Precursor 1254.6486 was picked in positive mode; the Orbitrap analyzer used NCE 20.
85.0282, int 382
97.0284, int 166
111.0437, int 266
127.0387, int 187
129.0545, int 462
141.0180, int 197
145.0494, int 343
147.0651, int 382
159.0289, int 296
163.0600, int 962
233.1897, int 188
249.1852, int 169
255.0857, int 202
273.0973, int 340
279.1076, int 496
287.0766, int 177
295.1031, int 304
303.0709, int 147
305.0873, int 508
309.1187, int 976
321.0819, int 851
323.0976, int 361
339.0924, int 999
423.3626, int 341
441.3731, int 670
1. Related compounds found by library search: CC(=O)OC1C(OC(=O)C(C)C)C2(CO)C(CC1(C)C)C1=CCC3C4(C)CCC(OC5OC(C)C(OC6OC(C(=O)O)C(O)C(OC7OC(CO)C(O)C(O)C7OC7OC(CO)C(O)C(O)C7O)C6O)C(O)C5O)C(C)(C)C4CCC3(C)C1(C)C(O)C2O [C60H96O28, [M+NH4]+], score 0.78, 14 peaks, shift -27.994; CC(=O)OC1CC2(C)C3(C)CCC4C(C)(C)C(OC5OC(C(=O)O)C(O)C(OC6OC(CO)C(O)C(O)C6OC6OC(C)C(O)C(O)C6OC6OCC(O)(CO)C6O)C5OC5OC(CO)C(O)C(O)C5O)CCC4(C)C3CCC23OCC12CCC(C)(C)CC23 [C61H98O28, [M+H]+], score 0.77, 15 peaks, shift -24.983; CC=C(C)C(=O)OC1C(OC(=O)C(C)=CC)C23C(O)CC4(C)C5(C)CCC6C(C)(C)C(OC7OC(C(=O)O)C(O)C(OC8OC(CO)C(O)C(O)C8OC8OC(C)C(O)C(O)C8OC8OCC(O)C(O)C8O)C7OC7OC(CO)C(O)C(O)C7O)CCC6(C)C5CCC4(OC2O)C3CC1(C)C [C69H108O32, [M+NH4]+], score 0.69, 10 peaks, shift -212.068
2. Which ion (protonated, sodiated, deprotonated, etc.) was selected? [M+NH4]+
3. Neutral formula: C59H96O27
4. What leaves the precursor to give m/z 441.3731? C29H51NO25
5. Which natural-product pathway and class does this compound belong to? Terpenoids > Triterpenoids > Oleanane triterpenoids
6. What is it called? Primulic acid 2
7. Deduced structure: C12(C)CCC(OC3OC(C(=O)O)C(O)C(OC4OC(CO)C(O)C(O)C4OC4OC(C)C(O)C(O)C4O)C3OC3OC(CO)C(OC4OCC(O)C(O)C4O)C(O)C3O)C(C)(C)C1CCC1(C)C2CCC23OCC4(CCC(C)(C)CC42)C(O)CC13C
8. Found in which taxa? Primula veris
